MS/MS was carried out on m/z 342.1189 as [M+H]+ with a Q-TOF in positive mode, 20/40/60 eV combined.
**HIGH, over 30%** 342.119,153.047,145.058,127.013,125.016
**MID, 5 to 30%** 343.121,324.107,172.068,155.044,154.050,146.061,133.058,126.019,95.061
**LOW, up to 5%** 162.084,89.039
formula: C16H18ClF2N3O
groups: amide, benzene ring, imidazole, aryl chloride
smiles: CC(C)(C(=O)NCCc1nccn1C(F)F)c1cccc(Cl)c1
